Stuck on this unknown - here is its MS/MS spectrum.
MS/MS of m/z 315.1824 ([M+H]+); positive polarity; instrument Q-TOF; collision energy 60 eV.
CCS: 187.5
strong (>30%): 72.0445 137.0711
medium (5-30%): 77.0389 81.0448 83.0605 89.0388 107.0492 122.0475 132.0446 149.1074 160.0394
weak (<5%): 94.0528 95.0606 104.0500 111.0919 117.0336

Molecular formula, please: C17H22N4O2
Structure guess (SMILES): CCc1cc(C(=O)Nc2ccc(C(=O)N(C)C)c(C)c2)n(C)n1
